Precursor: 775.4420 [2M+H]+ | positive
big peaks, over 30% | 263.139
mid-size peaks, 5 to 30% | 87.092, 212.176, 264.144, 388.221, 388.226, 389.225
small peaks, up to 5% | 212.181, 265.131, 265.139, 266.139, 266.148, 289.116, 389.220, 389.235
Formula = C21H29N3O4
Fragments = 263.139 C14H19N2O3+, 212.176 C11H22N3O+, 87.092 C4H11N2+
Smiles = O=C(CCc1ccc2c(c1)OCO2)N1CCN(C(=O)NC2CCCCC2)CC1
Name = 4-[3-(1,3-dioxaindan-5-yl)propanoyl]-N-cyclohexylpiperazine-1-carboxamide
Instrument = Bruker timsTOF Pro 2
Collision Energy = 40 eV
Ccs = 278.5
